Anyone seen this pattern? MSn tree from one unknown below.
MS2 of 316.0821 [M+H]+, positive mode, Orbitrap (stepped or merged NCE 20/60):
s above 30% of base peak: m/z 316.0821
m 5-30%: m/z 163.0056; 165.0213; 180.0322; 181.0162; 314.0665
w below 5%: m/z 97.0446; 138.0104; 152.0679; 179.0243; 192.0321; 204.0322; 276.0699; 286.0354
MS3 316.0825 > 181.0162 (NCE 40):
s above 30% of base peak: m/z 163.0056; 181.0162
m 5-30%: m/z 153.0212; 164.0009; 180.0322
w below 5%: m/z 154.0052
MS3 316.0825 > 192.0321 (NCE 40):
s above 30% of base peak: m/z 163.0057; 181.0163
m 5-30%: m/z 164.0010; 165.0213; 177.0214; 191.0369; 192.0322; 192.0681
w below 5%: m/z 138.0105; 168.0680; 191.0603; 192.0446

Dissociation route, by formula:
C14H14ClF3N3+ -(C5H7F3)-> C9H7ClN3+
1. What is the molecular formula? C14H13ClF3N3
2. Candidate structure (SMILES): FC(F)(F)C1CCN(c2cnc3cc(Cl)ccc3n2)CC1
